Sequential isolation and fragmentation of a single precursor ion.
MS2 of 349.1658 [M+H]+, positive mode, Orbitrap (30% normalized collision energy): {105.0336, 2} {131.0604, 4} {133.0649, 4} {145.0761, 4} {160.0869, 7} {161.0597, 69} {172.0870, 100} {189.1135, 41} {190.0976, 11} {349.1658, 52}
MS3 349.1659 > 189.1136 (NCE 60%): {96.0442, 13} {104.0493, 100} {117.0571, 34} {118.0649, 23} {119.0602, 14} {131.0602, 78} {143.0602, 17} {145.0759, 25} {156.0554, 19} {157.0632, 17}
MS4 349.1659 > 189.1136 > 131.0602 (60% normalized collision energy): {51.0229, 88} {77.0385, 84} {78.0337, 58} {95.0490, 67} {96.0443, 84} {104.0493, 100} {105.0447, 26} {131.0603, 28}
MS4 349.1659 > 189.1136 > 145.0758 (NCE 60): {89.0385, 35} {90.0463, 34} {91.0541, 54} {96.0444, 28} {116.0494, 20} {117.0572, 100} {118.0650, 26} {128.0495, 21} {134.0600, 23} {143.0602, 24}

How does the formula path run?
C20H21N4O2+ -(C10H8O2)-> C10H13N4+ -(C2H6N2)-> C8H7N2+
C20H21N4O2+ -(C10H8O2)-> C10H13N4+ -(CH4N2)-> C9H9N2+
1. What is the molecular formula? C20H20N4O2
2. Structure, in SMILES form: Cn1cc(-c2ncccc2CNC(=O)CCC(=O)c2ccccc2)cn1
